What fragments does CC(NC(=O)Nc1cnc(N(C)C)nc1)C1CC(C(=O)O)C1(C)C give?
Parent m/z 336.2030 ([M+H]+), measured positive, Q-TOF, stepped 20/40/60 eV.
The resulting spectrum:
[96.0550 = 3 <C4H6N3+> / 122.0355 = 15 <C5H4N3O+> / 124.0754 = 4 <C7H10NO+> / 139.0985 = 4 <C6H11N4+> / 149.0465 = 4 <C6H5N4O+> / 150.0545 = 17 / 163.0621 = 8 <C7H7N4O+> / 165.0781 = 100 <C7H9N4O+> / 182.1050 = 6 <C7H12N5O+> / 336.2037 = 74 <C16H26N5O3+>]
CCS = 187.1
